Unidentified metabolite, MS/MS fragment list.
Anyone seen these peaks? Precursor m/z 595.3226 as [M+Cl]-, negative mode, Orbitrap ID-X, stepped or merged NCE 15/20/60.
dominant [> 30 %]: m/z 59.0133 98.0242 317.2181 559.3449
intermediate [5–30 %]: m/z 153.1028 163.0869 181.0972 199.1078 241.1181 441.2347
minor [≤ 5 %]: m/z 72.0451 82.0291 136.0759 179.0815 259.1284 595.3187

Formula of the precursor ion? C25H48ClN6O8-
Main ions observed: 559.3449 C25H47N6O8-; 317.2181 C14H29N4O4-; 98.0242 C4H4NO2-
Annotated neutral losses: ClH (hydrogen chloride) to 559.3449
Suggest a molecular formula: C25H48N6O8
Assign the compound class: Carboxylic acids and derivatives / Carboxylic acid derivatives
Functional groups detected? amide; primary amine
What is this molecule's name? deferoxamine
Elucidated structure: CC(=O)N(O)CCCCCNC(=O)CCC(=O)N(O)CCCCCNC(=O)CCC(=O)N(O)CCCCCN
Which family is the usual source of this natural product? Streptomycetaceae
